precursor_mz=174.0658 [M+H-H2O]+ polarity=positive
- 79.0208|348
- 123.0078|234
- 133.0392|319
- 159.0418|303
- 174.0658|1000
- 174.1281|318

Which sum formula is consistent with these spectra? C9H9N3O2
Precursor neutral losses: CH3 (a methyl radical) to 159.0418
Record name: 4-(1-methyl-1H-pyrazol-4-yl)-1H-pyrrole-3-carboxylic acid
SMILES: Cn1cc(-c2c[nH]cc2C(=O)O)cn1
Instrument: Orbitrap ID-X
Energy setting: NCE 20
